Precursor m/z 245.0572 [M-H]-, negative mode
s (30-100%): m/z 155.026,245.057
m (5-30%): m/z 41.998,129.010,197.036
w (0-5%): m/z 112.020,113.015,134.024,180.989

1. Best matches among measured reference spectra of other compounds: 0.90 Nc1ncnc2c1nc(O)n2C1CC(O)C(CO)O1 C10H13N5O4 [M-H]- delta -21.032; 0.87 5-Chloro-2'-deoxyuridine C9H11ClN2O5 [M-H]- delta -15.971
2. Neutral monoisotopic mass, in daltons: 246.0652
3. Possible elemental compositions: C6H16Cl2N4O2 (-2.3 ppm), C10H12F2N2OS (+2.6 ppm), C9H11FN2O5 (-2.9 ppm), C8H17F2O2PS (-4.1 ppm), C8H14F3O3P (+4.9 ppm); 13 CHNOPSFCl formulas within 5 ppm
4. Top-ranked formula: C9H11FN2O5
5. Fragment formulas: 197.036 C8H6FN2O3-; 155.026 C6H4FN2O2-; 129.010 C4H2FN2O2-; 41.998 CNO-
6. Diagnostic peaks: 41.998 = cyanate
7. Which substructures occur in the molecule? alcohol; pyrimidine; aryl fluoride
8. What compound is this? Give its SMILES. O=c1[nH]c(=O)n(C2CC(O)C(CO)O2)cc1F
9. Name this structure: floxuridine
10. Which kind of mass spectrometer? Orbitrap ID-X
11. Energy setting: NCE 20%
